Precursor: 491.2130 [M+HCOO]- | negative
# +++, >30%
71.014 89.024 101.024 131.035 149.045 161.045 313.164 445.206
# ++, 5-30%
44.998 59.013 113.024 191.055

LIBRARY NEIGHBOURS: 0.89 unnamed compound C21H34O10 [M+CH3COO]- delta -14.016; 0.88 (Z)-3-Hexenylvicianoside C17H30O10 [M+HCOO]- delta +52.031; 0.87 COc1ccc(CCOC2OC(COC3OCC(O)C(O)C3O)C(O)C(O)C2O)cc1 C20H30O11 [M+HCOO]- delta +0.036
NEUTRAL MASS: 446.2152
CANDIDATE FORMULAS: C21H34O10 (-0.9 ppm), C17H34Cl2F2N6O (+2.0 ppm), C23H28F2N4O3 (+4.1 ppm); 74 CHNOPSFCl formulas within 5 ppm
FORMULA: C21H34O10
CLASS: Lipids and lipid-like molecules > Prenol lipids > Terpene glycosides
NAME: [(1S,5R)-6,6-Dimethylbicyclo[3.1.1]hept-2-en-2-yl]methyl 6-O-alpha-L-arabinopyranosyl-beta-D-glucopyranoside
SMILES: CC1(C)C2CC=C(COC3OC(COC4OCC(O)C(O)C4O)C(O)C(O)C3O)C1C2
MAIN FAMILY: Crassulaceae
INSTRUMENT: Orbitrap ID-X
COLLISION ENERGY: NCE 30
